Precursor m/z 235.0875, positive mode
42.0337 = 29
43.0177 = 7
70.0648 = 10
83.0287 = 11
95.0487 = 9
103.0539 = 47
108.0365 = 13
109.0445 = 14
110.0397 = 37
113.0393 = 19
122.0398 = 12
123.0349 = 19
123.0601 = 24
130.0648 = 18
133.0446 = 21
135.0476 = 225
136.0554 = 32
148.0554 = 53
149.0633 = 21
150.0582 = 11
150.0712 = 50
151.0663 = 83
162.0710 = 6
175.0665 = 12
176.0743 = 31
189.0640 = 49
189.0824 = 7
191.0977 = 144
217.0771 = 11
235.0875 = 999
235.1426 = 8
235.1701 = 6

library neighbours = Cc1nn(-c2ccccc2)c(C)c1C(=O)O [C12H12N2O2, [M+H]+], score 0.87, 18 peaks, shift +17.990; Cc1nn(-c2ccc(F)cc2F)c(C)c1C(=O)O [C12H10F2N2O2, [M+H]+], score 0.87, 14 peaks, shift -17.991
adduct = [M+H]+
formula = C12H11FN2O2
fragments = 191.0977 C11H12FN2+, 176.0743 C10H9FN2+
neutral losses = CO2 (carbon dioxide) to 191.0977
smiles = Cc1nn(-c2ccc(F)cc2)c(C)c1C(=O)O
name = 1-(4-fluorophenyl)-3,5-dimethyl-1H-pyrazole-4-carboxylic acid
instrument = Orbitrap ID-X
collision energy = stepped or merged NCE 20/45/60
